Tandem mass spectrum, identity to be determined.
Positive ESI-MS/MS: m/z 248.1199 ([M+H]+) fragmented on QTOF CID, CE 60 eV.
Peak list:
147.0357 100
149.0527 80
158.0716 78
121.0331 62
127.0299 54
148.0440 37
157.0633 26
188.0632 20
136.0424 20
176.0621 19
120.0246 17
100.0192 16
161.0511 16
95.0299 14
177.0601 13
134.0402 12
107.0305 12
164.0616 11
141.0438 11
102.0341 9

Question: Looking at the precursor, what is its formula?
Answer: C13H15FN3O+
Question: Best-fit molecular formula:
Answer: C13H14FN3O
Question: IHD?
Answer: 8
Question: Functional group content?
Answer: alcohol; aniline nitrogen; benzene ring; piperidine; pyrimidine; aryl fluoride
Question: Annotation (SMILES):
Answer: OC1CCCN(c2ncnc3cccc(F)c23)C1
